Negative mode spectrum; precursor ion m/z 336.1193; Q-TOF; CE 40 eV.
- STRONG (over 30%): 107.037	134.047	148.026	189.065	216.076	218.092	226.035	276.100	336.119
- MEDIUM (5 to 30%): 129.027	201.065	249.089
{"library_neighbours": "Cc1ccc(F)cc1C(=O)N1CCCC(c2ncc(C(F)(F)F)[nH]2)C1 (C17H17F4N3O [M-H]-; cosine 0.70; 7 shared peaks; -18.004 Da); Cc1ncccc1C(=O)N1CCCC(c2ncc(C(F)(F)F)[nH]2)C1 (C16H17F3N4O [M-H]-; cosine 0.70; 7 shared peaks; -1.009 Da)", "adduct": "[M-H]-", "candidate_formulas": "C8H22ClF2N7OS (+0.8 ppm), C14H14F3N7 (+0.9 ppm), C16H17F2N3O3 (+8.2 ppm), C21H20ClNO (+9.6 ppm), C13H21F6NS (-9.8 ppm); 59 CHNOPSFCl formulas within 10 ppm", "formula": "C14H14F3N7", "smiles": "c1nc(C2CCCN(c3cncc4nncn34)C2)[nH]c1C(F)(F)F"}
